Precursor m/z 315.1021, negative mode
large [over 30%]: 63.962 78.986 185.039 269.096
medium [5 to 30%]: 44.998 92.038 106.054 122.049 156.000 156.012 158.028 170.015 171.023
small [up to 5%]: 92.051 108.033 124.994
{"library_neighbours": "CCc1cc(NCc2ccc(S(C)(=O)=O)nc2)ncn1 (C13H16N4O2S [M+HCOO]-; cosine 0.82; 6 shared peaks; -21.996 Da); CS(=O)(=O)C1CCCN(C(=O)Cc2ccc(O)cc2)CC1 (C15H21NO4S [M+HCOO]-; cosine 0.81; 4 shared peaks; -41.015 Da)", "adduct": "[M+HCOO]-", "formula": "C12H18N2O3S", "fragments": "269.096 C12H17N2O3S-; 78.986 CH3O2S-; 63.962 O2S-", "rdbe": "5", "smiles": "c1cc(S(C)(=O)=O)cnc1NCC1(O)CCCC1", "instrument": "Orbitrap ID-X, MSn scans merged into one pseudo-MS2", "collision_energy": "NCE 15/20/40/60 merged"}
